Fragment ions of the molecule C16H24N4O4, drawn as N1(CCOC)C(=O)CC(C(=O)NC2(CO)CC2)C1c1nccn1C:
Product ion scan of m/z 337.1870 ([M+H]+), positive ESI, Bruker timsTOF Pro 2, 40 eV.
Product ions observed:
82.0653  0.12, 83.0607  0.56, 110.0604  0.76, 119.0610  0.23, 121.0765  0.85, 136.0880  0.18, 142.0869  0.30, 147.0558  0.19, 149.0715  1.00, 162.1029  0.16, 168.0661  0.58, 168.1138  0.20, 175.0507  0.24, 190.0983  0.55, 192.1140  0.47, 218.0932  0.14, 222.1242  0.30, 224.1400  0.23, 250.1192  0.27, 305.1618  0.19
